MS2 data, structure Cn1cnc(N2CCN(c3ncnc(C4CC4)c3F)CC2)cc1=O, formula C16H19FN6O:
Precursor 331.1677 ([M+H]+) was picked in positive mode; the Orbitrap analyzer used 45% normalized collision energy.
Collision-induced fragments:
ABUNDANT [over 30%]: 180.093 [C9H11FN3+]
LESS ABUNDANT [5 to 30%]: 111.055 [C5H7N2O+], 137.071 [C7H9N2O+], 152.082 [C7H10N3O+], 160.087 [C9H10N3+], 178.098 [C9H12N3O+], 206.109 [C11H13FN3+], 221.120 [C11H14FN4+], 273.115, 331.168 [C16H20FN6O+]
LOW ABUNDANCE [up to 5%]: 59.060, 109.076, 153.082, 154.078 [C7H9FN3+], 223.136 [C11H16FN4+], 290.142
